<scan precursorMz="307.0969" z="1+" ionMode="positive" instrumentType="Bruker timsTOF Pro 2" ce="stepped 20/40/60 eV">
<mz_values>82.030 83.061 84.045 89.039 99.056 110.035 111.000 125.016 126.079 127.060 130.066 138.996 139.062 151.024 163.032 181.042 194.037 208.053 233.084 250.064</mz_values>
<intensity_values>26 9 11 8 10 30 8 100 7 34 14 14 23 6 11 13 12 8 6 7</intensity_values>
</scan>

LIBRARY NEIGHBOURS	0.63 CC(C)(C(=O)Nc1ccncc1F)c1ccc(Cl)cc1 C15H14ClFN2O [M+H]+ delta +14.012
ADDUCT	[M+H]+
CANDIDATE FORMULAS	C9H18ClF3N4S (+1.1 ppm), C9H12F2N6O4 (+2.7 ppm), C14H15ClN4O2 (+4.1 ppm), C10H20ClFO7 (+4.8 ppm), C17H19FS2 (-5.2 ppm); 62 CHNOPSFCl formulas within 10 ppm
FORMULA	C14H15ClN4O2
FRAGMENTS	127.060 C4H7N4O+, 125.016 C7H6Cl+, 110.035 C4H4N3O+
SMILES	Cn1cc(C(=O)N2CCC(O)C2c2ccc(Cl)cc2)nn1
NAME	rac-(2R,3R)-2-(4-chlorophenyl)-1-(1-methyl-1H-1,2,3-triazole-4-carbonyl)pyrrolidin-3-ol
